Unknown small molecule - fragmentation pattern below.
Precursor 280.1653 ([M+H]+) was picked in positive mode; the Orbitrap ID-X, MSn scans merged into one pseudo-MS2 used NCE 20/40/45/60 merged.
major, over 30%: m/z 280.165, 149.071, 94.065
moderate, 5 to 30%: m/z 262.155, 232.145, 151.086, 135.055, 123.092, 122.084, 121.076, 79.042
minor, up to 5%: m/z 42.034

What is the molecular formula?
C14H21N3O3
What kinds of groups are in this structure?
amide, alcohol, pyridine
Deduced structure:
CN(C)c1ccc(C(=O)NCC2(O)CCOCC2)cn1
